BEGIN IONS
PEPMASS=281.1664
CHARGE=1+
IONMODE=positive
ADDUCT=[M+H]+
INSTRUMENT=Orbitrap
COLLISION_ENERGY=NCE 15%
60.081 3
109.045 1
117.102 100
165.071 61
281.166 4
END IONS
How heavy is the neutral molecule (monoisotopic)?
280.1587
Neutral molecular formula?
C15H21FN2O2
Fragment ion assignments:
165.071 C10H10FO+; 117.102 C5H13N2O+
Structure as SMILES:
C(C)(C)NC(=O)CNC1CCCOc2ccc(F)cc21
